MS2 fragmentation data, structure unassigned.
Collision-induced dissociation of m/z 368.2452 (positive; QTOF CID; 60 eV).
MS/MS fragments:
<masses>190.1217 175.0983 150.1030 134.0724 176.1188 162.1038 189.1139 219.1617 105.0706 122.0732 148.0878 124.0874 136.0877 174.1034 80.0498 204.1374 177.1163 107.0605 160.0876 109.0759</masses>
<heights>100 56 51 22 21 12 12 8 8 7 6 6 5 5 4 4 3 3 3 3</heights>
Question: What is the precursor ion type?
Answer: [M+H]+
Question: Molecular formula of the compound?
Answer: C21H29N5O
Question: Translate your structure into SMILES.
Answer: Cc1ccccc1CNC(=O)C(C)N1CCN(c2cc(C3CC3)n[nH]2)CC1
